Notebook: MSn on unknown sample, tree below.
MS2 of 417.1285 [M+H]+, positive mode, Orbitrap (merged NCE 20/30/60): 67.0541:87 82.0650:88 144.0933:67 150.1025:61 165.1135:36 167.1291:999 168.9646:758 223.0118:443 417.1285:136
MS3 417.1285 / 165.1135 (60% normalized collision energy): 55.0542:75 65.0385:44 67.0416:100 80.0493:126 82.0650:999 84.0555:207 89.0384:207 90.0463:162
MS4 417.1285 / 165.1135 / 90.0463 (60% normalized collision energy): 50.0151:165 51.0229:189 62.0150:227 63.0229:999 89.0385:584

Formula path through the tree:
C20H26BrN4O+, minus C12H13BrO gives C8H13N4+
formula: C20H25BrN4O
smiles: Cn1cnnc1C1CCN(C(=O)C2(c3cccc(Br)c3)CCCC2)CC1
